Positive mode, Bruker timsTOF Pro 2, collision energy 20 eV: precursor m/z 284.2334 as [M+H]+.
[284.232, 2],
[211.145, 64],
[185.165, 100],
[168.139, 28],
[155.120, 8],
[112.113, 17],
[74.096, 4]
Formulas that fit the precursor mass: C15H29N3O2 (+0.5 ppm), C8H26FN9O (+6.0 ppm), C13H28F3N3 (+9.1 ppm), C11H25N9 (+10.0 ppm)
Formula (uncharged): C15H29N3O2
Major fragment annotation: 211.145 C11H19N2O2+; 185.165 C10H21N2O+; 168.139 C10H18NO+; 155.120 C8H15N2O+; 112.113 C7H14N+; 74.096 C4H12N+
Please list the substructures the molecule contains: amide; urea; piperidine
Enter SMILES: N1(C(=O)CC)CCCC(C(C)NC(=O)NC(C)(C)C)C1
Which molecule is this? 3-tert-butyl-1-[1-(1-propanoylpiperidin-3-yl)ethyl]urea
